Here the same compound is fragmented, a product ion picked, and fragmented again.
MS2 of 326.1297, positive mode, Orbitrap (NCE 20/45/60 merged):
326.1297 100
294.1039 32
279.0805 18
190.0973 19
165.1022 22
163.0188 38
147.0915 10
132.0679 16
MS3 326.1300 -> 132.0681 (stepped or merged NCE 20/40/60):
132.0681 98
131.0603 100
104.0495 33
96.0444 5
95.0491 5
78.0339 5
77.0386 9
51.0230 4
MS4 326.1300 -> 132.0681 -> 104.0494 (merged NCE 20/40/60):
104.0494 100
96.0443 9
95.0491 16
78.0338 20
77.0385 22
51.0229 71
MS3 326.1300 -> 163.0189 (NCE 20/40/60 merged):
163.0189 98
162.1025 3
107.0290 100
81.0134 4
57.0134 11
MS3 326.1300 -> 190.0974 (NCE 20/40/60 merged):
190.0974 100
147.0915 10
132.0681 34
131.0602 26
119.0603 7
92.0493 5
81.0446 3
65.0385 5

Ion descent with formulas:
C18H17FN3O2+ -(C10H9FNO2)-> C8H8N2+ -(CH2N)-> C7H6N+
C18H17FN3O2+ -(C9H13N3)-> C9H4FO2+
C18H17FN3O2+ -(C8H5FO)-> C10H12N3O+
- Precursor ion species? [M+H]+
- State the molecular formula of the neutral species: C18H16FN3O2
- SMILES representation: CCc1cc(C2CC2)nc(NC(=O)c2cc3cc(F)ccc3o2)n1
- Which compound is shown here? N-(4-Cyclopropyl-6-ethylpyrimidin-2-yl)-5-fluorobenzofuran-2-carboxamide
